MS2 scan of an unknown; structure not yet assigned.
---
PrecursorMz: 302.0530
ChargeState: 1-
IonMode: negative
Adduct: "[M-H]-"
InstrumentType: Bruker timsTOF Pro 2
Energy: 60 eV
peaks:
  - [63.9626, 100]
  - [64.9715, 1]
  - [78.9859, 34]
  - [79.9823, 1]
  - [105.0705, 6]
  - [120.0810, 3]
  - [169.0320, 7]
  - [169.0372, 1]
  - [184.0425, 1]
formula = C12H17NO4S2
smiles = CCc1ccc(S(=O)(=O)NC2CCS(=O)(=O)C2)cc1
